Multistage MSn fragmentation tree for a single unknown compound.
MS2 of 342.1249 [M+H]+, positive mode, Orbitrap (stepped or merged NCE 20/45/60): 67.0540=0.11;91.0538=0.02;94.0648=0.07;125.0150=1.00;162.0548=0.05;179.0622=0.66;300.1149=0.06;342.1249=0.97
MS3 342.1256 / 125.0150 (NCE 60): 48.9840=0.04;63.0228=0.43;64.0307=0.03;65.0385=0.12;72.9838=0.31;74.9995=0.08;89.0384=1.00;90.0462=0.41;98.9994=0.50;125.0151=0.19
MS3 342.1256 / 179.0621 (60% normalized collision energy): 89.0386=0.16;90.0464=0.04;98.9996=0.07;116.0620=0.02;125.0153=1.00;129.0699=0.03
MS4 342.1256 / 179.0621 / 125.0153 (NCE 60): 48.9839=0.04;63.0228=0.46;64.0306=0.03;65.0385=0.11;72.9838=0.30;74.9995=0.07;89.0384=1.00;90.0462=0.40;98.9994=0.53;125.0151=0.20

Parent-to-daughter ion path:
C20H21ClNO2+, minus C13H15NO2 gives C7H6Cl+
C20H21ClNO2+, minus C9H9NO2 gives C11H12Cl+, minus C4H6 gives C7H6Cl+
Q: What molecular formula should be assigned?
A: C20H20ClNO2
Q: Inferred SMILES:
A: CC(=O)c1cccc(NC(=O)C2(c3ccc(Cl)cc3)CCCC2)c1
Q: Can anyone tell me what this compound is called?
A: N-(3-acetylphenyl)-1-(4-chlorophenyl)cyclopentanecarboxamide
